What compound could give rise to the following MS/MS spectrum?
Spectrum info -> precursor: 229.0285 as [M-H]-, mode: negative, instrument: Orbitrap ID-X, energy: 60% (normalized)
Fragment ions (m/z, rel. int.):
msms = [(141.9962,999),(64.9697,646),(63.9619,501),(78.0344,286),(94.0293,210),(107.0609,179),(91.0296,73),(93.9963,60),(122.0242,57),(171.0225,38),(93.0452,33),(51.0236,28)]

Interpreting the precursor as [M-H]- gives M = 229.0285 + 1.0073, i.e. 230.0358 Da.
There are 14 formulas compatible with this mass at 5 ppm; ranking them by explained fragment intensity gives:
C8H10N2O4S -1.5 ppm, 100%
C7H8FN4O2P -4.8 ppm, 28%
C6H4F2N6O2 -2.6 ppm, 22%
C9H11FN2S2 +4.4 ppm, 19%
In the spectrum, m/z 141.9962 is attributed to C5H4NO2S- from C8H10N2O4S, which C7H8FN4O2P cannot reproduce.
Top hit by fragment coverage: C8H10N2O4S [-1.5 ppm, RDBE 5]
Given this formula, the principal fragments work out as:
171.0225 C6H7N2O2S-, loss of C2H2O2
141.9962 C5H4NO2S-, loss of C3H5NO2
93.9963 CH4NO2S-, loss of C7H5NO2
78.0344 C5H4N-, loss of C3H5NO4S
64.9697 HO2S-, loss of C8H8N2O2
63.9619 O2S-, loss of C8H9N2O2
Structural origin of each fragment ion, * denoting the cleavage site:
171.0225 *N(C)S(=O)(=O)c1cccnc1
141.9962 *S(=O)(=O)c1cccnc1
93.9963 *N(C)S(*)(=O)=O
78.0344 *c1cccnc1
The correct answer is 2-(N-methylpyridine-3-sulfonamido)acetic acid, C8H10N2O4S, SMILES CN(CC(=O)O)S(=O)(=O)c1cccnc1.
